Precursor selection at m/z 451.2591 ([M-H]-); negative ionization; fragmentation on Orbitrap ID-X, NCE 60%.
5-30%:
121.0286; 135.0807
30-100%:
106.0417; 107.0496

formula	C27H36N2O4
fragments	135.0807 C9H11O-, 121.0286 C7H5O2-, 107.0496 C7H7O-, 106.0417 C7H6O-
class	Piperidines / Phenylpiperidines
np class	Terpenoids / Diterpenoids
groups	carboxylic acid; amide; aniline nitrogen; benzene ring; piperidine
name	Repaglinide
smiles	CCOc1cc(CC(=O)NC(CC(C)C)c2ccccc2N2CCCCC2)ccc1C(=O)O
reported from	Salvia regla
